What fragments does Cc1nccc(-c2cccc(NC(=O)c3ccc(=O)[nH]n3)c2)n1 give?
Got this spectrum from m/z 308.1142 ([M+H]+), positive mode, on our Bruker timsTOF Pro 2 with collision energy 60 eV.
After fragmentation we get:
major [> 30 %]: 144.0449 116.0500 212.0825 [C12H10N3O+]
moderate [5–30 %]: 89.0391 101.0388 93.0452 [C5H5N2+]
minor [≤ 5 %]: 118.0653 95.0243 [C4H3N2O+] 186.1028 [C11H12N3+]
Collision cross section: 180.3
